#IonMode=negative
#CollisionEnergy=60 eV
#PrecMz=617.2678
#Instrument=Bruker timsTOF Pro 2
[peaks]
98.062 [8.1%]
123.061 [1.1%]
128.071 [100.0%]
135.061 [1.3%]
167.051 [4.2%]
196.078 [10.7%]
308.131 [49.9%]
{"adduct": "[2M-H]-", "neutral_mass": "309.1376", "formula": "C16H20FNO4", "groups": "carboxylic acid, amide, benzene ring, aryl fluoride", "smiles": "O=C(NCC(Cc1cccc(F)c1)C(=O)O)C1CCCOC1", "name": "2-[(3-fluorophenyl)methyl]-3-[(oxan-3-yl)formamido]propanoic acid"}
